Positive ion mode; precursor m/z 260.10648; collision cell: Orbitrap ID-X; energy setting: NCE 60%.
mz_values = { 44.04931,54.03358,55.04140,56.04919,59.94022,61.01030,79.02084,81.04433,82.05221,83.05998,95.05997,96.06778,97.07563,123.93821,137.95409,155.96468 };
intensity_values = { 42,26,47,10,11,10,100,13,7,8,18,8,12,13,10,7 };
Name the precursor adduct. [M+H]+. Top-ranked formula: C10H17N3O3S. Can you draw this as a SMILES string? c1(S(=O)(=O)N2CC(OCC)C2)c(C)cnn1C.
